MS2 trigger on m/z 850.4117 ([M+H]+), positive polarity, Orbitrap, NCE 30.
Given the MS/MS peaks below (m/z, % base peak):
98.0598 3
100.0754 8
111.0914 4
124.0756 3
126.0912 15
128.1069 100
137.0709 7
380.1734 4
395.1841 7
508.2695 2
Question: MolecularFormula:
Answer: C42H51N13O7
Question: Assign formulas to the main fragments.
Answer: 137.0709 C7H9N2O+; 128.1069 C7H14NO+; 126.0912 C7H12NO+; 124.0756 C7H10NO+; 111.0914 C6H11N2+; 100.0754 C5H10NO+
Question: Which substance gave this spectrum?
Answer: diABZI STING agonist-1
Question: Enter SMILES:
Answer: CCn1nc(C)cc1C(=O)Nc1nc2cc(C(N)=O)cc(OC)c2n1CC=CCn1c(NC(=O)c2cc(C)nn2CC)nc2cc(C(N)=O)cc(OCCCN3CCOCC3)c21
